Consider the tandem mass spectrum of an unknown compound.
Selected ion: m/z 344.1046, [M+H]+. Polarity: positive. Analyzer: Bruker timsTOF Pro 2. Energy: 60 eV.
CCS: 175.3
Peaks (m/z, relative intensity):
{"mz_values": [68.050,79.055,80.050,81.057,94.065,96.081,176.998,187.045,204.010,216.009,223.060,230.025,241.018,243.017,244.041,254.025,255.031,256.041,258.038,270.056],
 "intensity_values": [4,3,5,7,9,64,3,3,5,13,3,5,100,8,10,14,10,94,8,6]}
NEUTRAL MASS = 343.0966
FORMULA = C15H16F3N3OS
GROUPS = amide; tertiary amine; benzene ring; piperidine; thiazole; trifluoromethyl
SMILES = C1CN(CC(N)=O)CCC1c1nc2cc(C(F)(F)F)ccc2s1
NAME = 2-{4-[5-(trifluoromethyl)-1,3-benzothiazol-2-yl]piperidin-1-yl}acetamide
